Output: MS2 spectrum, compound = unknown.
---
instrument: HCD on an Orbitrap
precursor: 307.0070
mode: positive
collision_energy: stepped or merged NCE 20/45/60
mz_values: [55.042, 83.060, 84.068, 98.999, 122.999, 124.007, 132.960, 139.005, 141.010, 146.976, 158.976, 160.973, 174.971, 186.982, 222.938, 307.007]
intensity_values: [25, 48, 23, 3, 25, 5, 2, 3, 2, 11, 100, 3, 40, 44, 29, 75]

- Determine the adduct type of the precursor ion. [M+H]+
- What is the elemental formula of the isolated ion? C11H13Cl2N2O2S+
- Molecular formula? C11H12Cl2N2O2S
- Groups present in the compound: sulfonamide, benzene ring, aryl chloride
- Translate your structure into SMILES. CC1=NCCN1S(=O)(=O)c1cc(C)c(Cl)cc1Cl
